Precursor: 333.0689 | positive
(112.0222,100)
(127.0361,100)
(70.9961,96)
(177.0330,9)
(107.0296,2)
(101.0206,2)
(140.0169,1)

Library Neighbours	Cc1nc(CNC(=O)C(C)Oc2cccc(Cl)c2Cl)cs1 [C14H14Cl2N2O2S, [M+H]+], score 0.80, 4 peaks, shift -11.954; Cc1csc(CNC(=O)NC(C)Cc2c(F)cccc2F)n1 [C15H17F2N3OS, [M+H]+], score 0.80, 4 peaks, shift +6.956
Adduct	[M+H]+
Formula	C14H12F4N2OS
Smiles	Cc1nc(CC(=O)NC(c2ccc(F)cc2)C(F)(F)F)cs1
Instrument	Bruker timsTOF Pro 2
Collision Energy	60 eV
Ccs	174.2
